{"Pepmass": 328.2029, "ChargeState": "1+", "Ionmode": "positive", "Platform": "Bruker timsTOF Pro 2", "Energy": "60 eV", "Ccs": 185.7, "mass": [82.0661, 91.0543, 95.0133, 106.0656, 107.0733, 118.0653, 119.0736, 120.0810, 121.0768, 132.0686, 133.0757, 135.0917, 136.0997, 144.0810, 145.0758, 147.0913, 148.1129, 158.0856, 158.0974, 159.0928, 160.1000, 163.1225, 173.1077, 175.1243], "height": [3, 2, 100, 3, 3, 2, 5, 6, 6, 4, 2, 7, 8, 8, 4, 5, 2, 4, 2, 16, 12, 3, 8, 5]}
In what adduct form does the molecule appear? [M+H]+
Looking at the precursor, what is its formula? C19H26N3O2+
Give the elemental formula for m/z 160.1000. C10H12N2+
Determine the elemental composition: C19H25N3O2
What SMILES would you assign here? Cc1c(NC2CCN(C(=O)c3ccoc3)CC2)cccc1N(C)C
What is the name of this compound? N3-[1-(furan-3-carbonyl)piperidin-4-yl]-N1,N1,2-trimethylbenzene-1,3-diamine
